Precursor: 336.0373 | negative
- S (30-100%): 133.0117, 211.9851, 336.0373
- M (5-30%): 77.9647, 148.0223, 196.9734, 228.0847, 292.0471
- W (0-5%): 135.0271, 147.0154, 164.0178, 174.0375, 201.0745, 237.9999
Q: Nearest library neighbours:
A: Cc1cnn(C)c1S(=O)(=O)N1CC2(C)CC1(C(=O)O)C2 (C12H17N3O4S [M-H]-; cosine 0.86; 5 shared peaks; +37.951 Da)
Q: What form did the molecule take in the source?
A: [M-H]-
Q: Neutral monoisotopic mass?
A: 337.0442
Q: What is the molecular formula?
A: C15H15NO4S2
Q: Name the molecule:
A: rac-(1R,4S,5S)-2-(1-benzothiophene-3-sulfonyl)-5-methyl-2-azabicyclo[2.1.1]hexane-1-carboxylic acid
Q: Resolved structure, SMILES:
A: c12ccccc1c(S(=O)(=O)N1CC3CC1(C(=O)O)C3C)cs2
Q: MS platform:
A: Bruker timsTOF Pro 2
Q: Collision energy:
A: stepped 20/40/60 eV
Q: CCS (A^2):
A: 172.1
